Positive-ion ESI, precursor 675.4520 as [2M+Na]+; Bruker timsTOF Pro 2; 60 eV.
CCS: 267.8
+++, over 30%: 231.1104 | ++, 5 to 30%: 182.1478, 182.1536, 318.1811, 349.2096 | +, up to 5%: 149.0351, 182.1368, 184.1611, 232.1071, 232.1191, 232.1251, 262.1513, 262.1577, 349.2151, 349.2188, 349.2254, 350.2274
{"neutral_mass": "326.2318", "formula": "C16H30N4O3", "fragments": "231.1104 C11H16N2NaO2+, 182.1536 C11H20NO+", "groups": "amide, imide, secondary amine, tertiary amine, urea, morpholine", "smiles": "CNC(=O)NC(=O)C(C)NCC1(N2CCOCC2)CCCCC1"}
